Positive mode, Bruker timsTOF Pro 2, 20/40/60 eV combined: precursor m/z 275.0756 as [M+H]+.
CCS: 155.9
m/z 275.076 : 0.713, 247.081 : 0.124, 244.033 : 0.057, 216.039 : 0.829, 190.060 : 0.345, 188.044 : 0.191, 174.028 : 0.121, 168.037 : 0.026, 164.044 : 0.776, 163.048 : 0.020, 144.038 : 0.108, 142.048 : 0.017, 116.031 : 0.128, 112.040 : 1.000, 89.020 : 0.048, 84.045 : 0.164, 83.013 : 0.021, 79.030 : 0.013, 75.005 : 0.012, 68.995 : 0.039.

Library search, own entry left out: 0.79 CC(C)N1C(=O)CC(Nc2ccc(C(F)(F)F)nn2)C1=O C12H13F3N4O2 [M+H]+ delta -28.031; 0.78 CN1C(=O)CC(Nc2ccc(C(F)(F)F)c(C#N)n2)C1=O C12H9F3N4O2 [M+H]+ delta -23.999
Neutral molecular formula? C10H9F3N4O2
Precursor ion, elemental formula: C10H10F3N4O2+
Peak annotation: 216.039 C8H5F3N3O+; 164.044 C5H5F3N3+; 112.040 C5H6NO2+
Assigned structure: CN1C(=O)CC(Nc2ccc(C(F)(F)F)nn2)C1=O
